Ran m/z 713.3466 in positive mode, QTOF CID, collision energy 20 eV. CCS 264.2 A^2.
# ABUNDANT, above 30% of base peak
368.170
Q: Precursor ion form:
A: [2M+Na]+
Q: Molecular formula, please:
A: C17H23N5O3
Q: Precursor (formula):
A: C34H46N10NaO6+
